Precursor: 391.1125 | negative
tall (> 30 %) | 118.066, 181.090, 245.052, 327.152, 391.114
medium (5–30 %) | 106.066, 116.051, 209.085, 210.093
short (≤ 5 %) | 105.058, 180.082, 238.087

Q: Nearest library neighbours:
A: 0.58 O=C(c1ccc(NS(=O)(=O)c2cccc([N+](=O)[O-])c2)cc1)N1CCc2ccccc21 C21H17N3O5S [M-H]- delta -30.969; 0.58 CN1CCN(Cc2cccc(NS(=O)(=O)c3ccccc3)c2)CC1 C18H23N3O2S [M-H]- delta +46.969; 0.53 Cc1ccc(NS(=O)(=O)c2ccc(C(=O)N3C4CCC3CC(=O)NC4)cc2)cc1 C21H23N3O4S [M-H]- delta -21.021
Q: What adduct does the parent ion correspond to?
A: [M-H]-
Q: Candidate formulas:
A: C22H20N2O3S (+0.8 ppm), C22H23ClF2S (+5.3 ppm), C10H17F5N8OS (+8.1 ppm); 164 CHNOPSFCl formulas within 10 ppm
Q: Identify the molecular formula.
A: C22H20N2O3S
Q: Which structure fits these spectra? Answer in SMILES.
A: Cc1ccc(NS(=O)(=O)c2ccc(C(=O)N3CCc4ccccc43)cc2)cc1
Q: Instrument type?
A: Bruker timsTOF Pro 2
Q: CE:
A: 40 eV
Q: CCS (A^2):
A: 195.8
